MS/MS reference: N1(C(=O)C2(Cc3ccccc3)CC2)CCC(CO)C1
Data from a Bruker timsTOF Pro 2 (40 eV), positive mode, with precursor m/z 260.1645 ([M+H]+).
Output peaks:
> 91.055 999 (C7H7+)
> 131.086 585 (C10H11+)
> 128.070 183 (C6H10NO2+)
> 116.062 161 (C9H8+)
> 129.070 158 (C10H9+)
> 232.170 136 (C15H22NO+)
> 115.055 90 (C9H7+)
> 85.065 80 (C5H9O+)
> 82.065 77 (C5H8N+)
> 103.054 72 (C8H7+)
> 190.123 56 (C12H16NO+)
> 203.131 52 (C13H17NO+)
